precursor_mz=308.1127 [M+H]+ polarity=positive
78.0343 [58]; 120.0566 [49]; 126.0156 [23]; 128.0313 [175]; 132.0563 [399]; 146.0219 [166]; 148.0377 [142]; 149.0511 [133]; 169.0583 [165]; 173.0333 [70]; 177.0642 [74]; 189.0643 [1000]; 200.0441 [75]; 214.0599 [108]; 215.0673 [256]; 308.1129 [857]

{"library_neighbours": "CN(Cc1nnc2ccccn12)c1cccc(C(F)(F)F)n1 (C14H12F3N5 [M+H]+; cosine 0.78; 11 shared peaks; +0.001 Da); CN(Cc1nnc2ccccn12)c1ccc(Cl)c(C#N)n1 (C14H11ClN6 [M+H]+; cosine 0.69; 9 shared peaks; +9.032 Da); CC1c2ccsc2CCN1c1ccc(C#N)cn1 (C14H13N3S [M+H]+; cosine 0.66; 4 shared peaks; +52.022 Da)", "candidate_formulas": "C11H21F4NS2 (+0.9 ppm), C14H12F3N5 (+3.1 ppm), C10H18ClF4N3O (-6.6 ppm); 38 CHNOPSFCl formulas within 10 ppm", "formula": "C14H12F3N5", "fragments": "189.0643 C8H8F3N2+, 169.0583 C8H7F2N2+, 146.0219 C6H3F3N+, 132.0563 C7H6N3+, 128.0313 C6H4F2N+", "smiles": "CN(Cc1nnc2ccccn12)c1ncccc1C(F)(F)F", "instrument": "Bruker timsTOF Pro 2", "collision_energy": "stepped 20/40/60 eV", "ccs": "160.4"}
